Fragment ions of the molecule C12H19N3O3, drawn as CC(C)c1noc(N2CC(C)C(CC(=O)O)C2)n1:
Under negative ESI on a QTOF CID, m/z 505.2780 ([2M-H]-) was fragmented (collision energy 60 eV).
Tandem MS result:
**Big peaks (above 30% of base peak)** 252.1351 [C12H18N3O3-] 208.1449 [C11H18N3O-] 140.0828 [C6H10N3O-] 109.0779
**Mid-size peaks (5-30%)** 166.0979 [C8H12N3O-] 126.0669 [C5H8N3O-] 123.0914 125.0617 [C7H9O2-] 111.0931
Ion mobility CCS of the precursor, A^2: 258.4
